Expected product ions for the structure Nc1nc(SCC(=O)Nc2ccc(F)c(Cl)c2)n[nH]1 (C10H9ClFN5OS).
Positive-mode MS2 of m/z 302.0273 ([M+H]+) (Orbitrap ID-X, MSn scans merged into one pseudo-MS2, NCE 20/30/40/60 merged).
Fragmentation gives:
# INTENSE [above 30% of base peak]
157.0175 [C4H5N4OS+]	129.0226	70.0397 [C2H4N3+]
# MODERATE [5-30%]
43.0290	302.0275 [C10H10ClFN5OS+]	117.0227 [C2H5N4S+]	62.0182
# FAINT [below 5%]
85.0506 [C2H5N4+]	147.0332	44.9793 [CHS+]	284.0169 [C10H8ClFN5S+]
